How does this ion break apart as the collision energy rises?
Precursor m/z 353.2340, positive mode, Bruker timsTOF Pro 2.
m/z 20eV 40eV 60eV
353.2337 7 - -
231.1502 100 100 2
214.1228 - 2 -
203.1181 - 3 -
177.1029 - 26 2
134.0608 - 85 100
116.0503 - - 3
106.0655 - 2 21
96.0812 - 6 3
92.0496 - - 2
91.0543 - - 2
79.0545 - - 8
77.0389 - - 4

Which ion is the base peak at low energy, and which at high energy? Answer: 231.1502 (C14H19N2O+) and 134.0608 (C8H8NO+), respectively.
ADDUCT: [M+H]+
FORMULA: C21H28N4O
SMILES: CN(Cc1ccccn1)C1CCCN(Cc2cccc(C(N)=O)c2)CC1
